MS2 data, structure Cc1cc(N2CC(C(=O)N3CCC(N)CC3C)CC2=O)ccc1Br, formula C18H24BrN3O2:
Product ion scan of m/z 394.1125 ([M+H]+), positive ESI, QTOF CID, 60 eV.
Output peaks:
Big peaks (30-100%): 119.074 [C8H9N+] / 197.992 [C8H9BrN+]. Mid-size peaks (5-30%): 91.056 [C7H7+] / 98.097 [C6H12N+] / 118.066 [C8H8N+] / 130.065 [C9H8N+] / 144.081 [C10H10N+] / 168.965 [C7H6Br+] / 173.084 [C11H11NO+] / 195.976 [C8H7BrN+]. Small peaks (0-5%): 89.040 [C7H5+] / 137.072 [C7H9N2O+] / 145.090 [C10H11N+].
Ion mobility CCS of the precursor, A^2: 191.3
